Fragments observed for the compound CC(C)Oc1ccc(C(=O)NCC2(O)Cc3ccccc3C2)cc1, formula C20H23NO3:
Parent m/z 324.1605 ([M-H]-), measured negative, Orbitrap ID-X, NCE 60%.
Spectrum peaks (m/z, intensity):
   Ion m/z  INTENSITY
    41.998       1.00
    92.026       0.18
   108.021       0.17
   115.055       0.15
   120.021       0.18
   132.045       0.35
   148.040       0.18
   176.034       0.10
   178.086       0.28
